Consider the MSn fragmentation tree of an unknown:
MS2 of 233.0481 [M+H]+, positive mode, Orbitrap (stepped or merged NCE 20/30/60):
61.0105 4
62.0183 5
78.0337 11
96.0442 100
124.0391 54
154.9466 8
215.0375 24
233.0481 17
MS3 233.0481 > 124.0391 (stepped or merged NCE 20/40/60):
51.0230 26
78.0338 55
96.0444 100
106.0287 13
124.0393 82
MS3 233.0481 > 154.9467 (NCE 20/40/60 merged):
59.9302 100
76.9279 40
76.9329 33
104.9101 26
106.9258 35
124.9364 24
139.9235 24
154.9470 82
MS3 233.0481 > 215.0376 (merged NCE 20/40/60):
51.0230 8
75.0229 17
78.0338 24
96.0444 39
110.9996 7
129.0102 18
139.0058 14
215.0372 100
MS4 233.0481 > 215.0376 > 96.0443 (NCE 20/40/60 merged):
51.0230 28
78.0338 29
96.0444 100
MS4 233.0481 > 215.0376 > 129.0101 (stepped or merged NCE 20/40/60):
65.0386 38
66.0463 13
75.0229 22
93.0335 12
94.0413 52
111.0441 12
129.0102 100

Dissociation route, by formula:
C12H10ClN2O+ -(H2O)-> C12H8ClN2+
Molecular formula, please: C12H9ClN2O. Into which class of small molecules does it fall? Benzene and substituted derivatives / Anilides. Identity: 2-picolinic-acid 3-chloroaniline. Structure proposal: O=C(Nc1cccc(Cl)c1)c1ccccn1.
